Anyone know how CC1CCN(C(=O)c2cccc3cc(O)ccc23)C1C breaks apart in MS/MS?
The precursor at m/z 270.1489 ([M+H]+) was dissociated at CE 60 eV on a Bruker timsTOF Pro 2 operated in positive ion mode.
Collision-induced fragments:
strong (>30%): 115.0546 [C9H7+] 143.0495 [C10H7O+]
medium (5-30%): 127.0546 [C10H7+] 142.0419 [C10H6O+] 114.0469 [C9H6+] 89.0391
weak (<5%): 157.0655 [C11H9O+] 129.0692 [C10H9+] 152.0500 [C11H6N+] 154.0653 [C11H8N+] 182.0610 [C12H8NO+] 117.0703 [C9H9+]
